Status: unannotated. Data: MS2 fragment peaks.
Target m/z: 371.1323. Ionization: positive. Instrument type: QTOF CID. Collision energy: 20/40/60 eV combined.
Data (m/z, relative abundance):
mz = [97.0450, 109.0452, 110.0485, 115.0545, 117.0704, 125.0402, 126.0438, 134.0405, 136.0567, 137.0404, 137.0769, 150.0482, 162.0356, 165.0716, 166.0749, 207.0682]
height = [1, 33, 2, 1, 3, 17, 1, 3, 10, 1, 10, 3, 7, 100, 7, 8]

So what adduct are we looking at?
[M+H]+
Precursor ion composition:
C19H17F2N4O2+
What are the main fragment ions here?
207.0682 C9H8FN4O+; 134.0405 C8H5FN+; 125.0402 C7H6FO+; 109.0452 C7H6F+
Which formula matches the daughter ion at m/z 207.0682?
C9H8FN4O+
Name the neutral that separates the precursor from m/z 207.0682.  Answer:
C10H9FO
Fingerprint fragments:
109.0452 = fluorobenzyl
Best-fit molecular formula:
C19H16F2N4O2
Calc. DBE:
13
Which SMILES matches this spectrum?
O=C(NC1CCCOc2cc(F)ccc21)c1cn(-c2ccc(F)cc2)nn1
